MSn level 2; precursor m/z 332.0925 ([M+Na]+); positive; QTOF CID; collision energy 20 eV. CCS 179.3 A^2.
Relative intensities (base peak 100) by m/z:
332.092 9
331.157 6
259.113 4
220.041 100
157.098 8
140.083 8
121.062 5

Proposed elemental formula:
C15H19NO4S
Substructure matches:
carboxylic acid, sulfonamide, benzene ring
Candidate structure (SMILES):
CC(NS(=O)(=O)c1ccc2c(c1)CCC2)(C(=O)O)C1CC1
